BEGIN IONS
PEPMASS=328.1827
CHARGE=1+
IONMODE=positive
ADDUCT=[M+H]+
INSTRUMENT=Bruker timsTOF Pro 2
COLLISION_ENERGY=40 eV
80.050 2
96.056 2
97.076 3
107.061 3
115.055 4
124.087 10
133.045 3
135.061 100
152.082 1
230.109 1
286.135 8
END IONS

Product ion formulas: 286.135 C16H17FN3O+; 135.061 C9H8F+; 133.045 C9H6F+; 124.087 C6H10N3+; 115.055 C9H7+; 107.061 C6H7N2+. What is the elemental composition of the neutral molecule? C19H22FN3O. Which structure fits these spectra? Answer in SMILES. CC(C)n1ncc(NC(=O)C2CCc3cc(F)ccc32)c1C1CC1. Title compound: N-[5-cyclopropyl-1-(propan-2-yl)-1H-pyrazol-4-yl]-5-fluoro-2,3-dihydro-1H-indene-1-carboxamide.
